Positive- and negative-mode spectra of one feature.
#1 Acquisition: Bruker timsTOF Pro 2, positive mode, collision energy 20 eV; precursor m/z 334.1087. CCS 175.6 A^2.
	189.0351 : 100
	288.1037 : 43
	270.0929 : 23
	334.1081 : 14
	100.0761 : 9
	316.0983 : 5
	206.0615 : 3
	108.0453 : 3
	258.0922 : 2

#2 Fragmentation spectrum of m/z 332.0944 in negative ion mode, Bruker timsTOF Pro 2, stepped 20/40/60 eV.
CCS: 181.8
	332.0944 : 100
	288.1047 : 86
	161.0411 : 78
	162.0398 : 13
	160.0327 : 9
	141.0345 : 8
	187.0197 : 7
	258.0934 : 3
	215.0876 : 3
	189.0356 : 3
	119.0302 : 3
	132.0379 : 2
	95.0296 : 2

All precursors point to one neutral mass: 333.1014 from 334.1087 as [M+H]+, 333.1017 from 332.0944 as [M-H]-.
Formula: C17H16FNO5
Fragments: from the [M+H]+ precursor, 316.0983 C17H15FNO4+, 288.1037 C16H15FNO3+, 270.0929 C16H13FNO2+, 189.0351 C11H6FO2+, 100.0761 C5H10NO+
Smiles: O=C(NC1(C(=O)O)CCOCC1)c1ccc(-c2ccc(F)cc2)o1
Name: 4-[5-(4-fluorophenyl)furan-2-amido]oxane-4-carboxylic acid
